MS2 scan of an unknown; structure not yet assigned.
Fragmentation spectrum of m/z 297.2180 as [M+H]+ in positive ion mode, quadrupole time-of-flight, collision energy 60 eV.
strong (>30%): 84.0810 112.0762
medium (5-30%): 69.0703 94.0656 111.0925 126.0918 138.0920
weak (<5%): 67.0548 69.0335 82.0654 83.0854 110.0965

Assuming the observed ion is [M+H]+, M is 297.2180 - 1.0073 = 296.2107 Da.
Got 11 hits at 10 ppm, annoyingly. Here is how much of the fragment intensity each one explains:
C9H28N8OS +0.2 ppm, 39%
C16H28N2O3 +2.5 ppm, 100%
C14H30F2N2S +3.2 ppm, 39%
C14H25FN6 -5.9 ppm, 47%
Peak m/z 138.0920 is consistent with C8H12NO+, a subformula of C16H28N2O3 but not of C14H25FN6.
Looks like C16H28N2O3 is the answer: fragments fit, +2.5 ppm, RDBE 4.
Fragment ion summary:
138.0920 C8H12NO+, loss of C8H17NO2
126.0918 C7H12NO+, loss of C9H17NO2
112.0762 C6H10NO+, loss of C10H19NO2
111.0925 C6H11N2+, loss of C10H18O3
94.0656 C6H8N+, loss of C10H21NO3
84.0810 C5H10N+, loss of C11H19NO3; tetrahydropyridinium (piperidine type)
69.0703 C5H9+, loss of C11H20N2O3
67.0548 C5H7+, loss of C11H22N2O3
Substructures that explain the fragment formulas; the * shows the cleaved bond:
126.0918 *C1CCCN(C(C)=O)C1
84.0810 *C1CCCN(*)C1
69.0703 *CCCCC*
67.0548 *CCCCC*
Everything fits CC(=O)N1CCCC(C(=O)NCCOC2CCCCC2)C1, a C16H28N2O3 molecule.
